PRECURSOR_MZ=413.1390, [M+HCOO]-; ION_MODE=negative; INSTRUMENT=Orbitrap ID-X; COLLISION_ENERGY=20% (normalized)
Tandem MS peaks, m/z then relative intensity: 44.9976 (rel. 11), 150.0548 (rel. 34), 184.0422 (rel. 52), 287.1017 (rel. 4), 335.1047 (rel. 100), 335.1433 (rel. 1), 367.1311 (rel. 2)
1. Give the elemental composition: C17H24N2O5S
2. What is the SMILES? COC(=O)C(CCSC)NC(=O)CCNC(=O)c1cccc(OC)c1
